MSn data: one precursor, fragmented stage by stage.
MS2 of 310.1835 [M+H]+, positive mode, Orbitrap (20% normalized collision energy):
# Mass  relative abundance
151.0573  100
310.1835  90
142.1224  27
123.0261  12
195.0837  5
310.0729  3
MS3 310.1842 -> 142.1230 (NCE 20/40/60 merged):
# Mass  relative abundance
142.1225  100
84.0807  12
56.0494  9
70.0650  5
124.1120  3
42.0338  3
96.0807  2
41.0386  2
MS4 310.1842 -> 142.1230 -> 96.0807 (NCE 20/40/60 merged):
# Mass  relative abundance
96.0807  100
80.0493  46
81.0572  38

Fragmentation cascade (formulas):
C17H28NO2S+ -(C9H12OS)-> C8H16NO+ -(C2H6O)-> C6H10N+
Formula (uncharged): C17H27NO2S. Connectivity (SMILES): Cc1ccc(SCCOCCN2CC(C)OC(C)C2)cc1.
